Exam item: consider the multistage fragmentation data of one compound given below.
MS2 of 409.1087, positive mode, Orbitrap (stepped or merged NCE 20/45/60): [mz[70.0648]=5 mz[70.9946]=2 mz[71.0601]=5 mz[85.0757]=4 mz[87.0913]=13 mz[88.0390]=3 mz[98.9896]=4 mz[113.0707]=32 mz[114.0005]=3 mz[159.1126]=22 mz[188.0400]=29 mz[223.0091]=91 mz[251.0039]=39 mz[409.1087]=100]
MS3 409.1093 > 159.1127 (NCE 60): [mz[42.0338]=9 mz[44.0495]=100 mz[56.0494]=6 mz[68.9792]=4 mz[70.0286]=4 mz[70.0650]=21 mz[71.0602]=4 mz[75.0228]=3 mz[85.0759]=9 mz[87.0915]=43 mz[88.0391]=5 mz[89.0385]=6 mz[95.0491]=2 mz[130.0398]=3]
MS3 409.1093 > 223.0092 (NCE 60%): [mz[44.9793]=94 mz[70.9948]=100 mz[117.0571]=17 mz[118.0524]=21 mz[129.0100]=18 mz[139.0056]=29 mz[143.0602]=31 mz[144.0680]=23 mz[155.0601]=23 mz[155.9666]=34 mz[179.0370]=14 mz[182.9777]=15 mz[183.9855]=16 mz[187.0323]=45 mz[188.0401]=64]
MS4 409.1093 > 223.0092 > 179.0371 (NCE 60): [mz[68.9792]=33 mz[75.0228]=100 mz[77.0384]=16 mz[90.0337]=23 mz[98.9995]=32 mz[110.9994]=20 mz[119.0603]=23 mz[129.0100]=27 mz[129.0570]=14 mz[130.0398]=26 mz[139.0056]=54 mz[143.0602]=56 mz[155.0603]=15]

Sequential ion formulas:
C18H22ClN4O3S+ -(C11H7ClN2OS)-> C7H15N2O2+
C18H22ClN4O3S+ -(C8H14N2O3)-> C10H8ClN2S+ -(CS)-> C9H8ClN2+
adduct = [M+H]+
formula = C18H21ClN4O3S
smiles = CCOC(=O)N1CCN(C(=O)Cc2csc(Nc3cccc(Cl)c3)n2)CC1
